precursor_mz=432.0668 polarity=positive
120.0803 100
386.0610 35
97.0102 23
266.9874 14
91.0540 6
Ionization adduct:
[M+H]+
Formula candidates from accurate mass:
C21H18ClNO5S (+0.2 ppm), C19H12ClF2N5O3 (-0.3 ppm), C15H16ClF5N3O2P (+1.5 ppm), C15H13N9O3S2 (+2.9 ppm); 143 CHNOPSFCl formulas within 5 ppm
What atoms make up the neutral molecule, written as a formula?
C21H18ClNO5S
Identify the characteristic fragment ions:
120.0803 = phenylalanine immonium; 91.0540 = benzyl/tropylium
Propose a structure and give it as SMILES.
O=C(O)C(Cc1ccccc1)NS(=O)(=O)c1ccc(Oc2ccccc2Cl)cc1
Instrument:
Orbitrap ID-X
Collision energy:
NCE 15
